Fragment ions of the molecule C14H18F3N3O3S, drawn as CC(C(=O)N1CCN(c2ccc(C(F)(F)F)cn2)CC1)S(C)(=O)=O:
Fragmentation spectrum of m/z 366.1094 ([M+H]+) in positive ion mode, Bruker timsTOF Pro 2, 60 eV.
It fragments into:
68.0494	9
78.9848	2
98.0603	11
99.0679	8
146.0217	24
148.0370	4
162.0525	7
163.0483	49
175.0482	52
187.0483	100
189.0637	49
201.0636	3
213.0640	3
215.0793	5
216.0779	3
CCS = 172.2
